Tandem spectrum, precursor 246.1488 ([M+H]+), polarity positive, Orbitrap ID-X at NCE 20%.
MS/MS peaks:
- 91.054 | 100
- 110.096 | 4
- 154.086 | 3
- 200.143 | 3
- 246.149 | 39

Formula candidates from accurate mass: C15H19NO2 (-0.2 ppm), C8H19N7S (-3.0 ppm), C10H20ClN5 (+3.3 ppm), C12H20FNO3 (-4.9 ppm). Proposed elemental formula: C15H19NO2. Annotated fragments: 154.086 C8H12NO2+; 110.096 C7H12N+; 91.054 C7H7+. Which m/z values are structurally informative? 91.054 = benzyl/tropylium. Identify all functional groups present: ester, secondary amine, benzene ring, pyrrolidine. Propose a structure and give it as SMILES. O=C(OCc1ccccc1)C1CC2CCCC2N1.
